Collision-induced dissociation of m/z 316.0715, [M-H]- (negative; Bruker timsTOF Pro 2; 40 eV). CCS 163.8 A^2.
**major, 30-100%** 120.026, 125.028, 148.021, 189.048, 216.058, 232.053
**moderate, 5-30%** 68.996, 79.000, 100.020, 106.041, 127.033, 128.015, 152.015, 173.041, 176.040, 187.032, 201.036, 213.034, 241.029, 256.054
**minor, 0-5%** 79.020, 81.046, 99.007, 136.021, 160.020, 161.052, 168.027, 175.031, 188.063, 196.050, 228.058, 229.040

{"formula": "C13H11F4N3O2", "smiles": "Cc1cc(C(=O)Nc2ccc(F)cc2OCC(F)(F)F)[nH]n1"}
